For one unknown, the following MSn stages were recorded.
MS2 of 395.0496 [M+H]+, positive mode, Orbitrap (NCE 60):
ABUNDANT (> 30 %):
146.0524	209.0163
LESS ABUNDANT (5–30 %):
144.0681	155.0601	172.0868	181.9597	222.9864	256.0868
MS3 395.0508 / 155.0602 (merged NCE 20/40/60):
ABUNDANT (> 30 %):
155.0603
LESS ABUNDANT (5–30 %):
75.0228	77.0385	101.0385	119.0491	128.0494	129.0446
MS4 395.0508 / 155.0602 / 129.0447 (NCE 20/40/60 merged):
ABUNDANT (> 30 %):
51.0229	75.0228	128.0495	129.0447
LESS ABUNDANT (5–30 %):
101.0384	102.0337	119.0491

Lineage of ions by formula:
C19H16BrN4O+, minus C9H9BrN2O gives C10H7N2+, minus C2H2 gives C8H5N2+
Question: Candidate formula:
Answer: C19H15BrN4O
Question: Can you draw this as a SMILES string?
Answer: CC(=O)N1N=C(c2ccc(Br)cc2)CC1c1ccc2nccnc2c1
